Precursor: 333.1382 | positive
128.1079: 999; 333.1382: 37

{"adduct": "[M+H]+", "formula": "C16H20N4O2S", "fragments": "128.1079 C7H14NO+", "smiles": "CC1CN(Cc2nnc(C(=O)Nc3ccccc3)s2)CC(C)O1", "instrument": "Bruker timsTOF Pro 2", "collision_energy": "20 eV", "ccs": "187.4"}
